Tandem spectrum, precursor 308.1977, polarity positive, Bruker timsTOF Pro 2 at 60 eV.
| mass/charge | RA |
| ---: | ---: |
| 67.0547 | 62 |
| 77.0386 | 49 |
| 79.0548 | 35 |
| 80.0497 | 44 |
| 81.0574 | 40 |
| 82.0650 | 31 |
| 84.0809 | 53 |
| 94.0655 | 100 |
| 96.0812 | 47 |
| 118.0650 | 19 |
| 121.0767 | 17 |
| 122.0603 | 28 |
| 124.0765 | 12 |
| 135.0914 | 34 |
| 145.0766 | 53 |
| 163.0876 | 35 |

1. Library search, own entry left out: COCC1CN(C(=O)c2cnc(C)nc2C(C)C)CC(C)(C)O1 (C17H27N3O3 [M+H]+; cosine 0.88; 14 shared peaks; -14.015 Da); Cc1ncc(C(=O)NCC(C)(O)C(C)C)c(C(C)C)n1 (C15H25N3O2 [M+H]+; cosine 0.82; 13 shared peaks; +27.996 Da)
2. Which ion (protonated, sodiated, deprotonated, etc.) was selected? [M+H]+
3. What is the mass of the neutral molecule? 307.1896
4. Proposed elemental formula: C16H25N3O3
5. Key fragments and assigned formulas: 145.0766 C9H9N2+; 96.0812 C6H10N+; 94.0655 C6H8N+; 84.0809 C5H10N+; 67.0547 C5H7+
6. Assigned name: 2-({1-[2-methyl-4-(propan-2-yl)pyrimidine-5-carbonyl]piperidin-3-yl}oxy)ethan-1-ol
7. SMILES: Cc1ncc(C(=O)N2CCCC(OCCO)C2)c(C(C)C)n1
